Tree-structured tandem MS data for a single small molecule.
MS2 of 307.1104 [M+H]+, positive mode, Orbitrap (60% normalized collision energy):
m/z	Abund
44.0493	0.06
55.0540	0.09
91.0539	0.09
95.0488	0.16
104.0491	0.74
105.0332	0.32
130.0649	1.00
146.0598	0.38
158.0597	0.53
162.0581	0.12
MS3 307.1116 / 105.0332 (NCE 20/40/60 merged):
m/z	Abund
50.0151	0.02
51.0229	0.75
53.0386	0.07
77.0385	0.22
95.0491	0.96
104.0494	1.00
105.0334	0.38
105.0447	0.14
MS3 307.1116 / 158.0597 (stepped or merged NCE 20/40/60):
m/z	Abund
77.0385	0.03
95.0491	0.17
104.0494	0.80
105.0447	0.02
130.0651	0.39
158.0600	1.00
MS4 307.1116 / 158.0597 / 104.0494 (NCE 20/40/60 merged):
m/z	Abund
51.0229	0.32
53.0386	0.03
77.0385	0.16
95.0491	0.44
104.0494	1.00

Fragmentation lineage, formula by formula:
C15H19N2O3S+, minus C5H11NO2S gives C10H8NO+, minus C3H2O gives C7H6N+
FORMULA	C15H18N2O3S
SMILES	CN(Cc1cnc(-c2ccccc2)o1)C1CCS(=O)(=O)C1
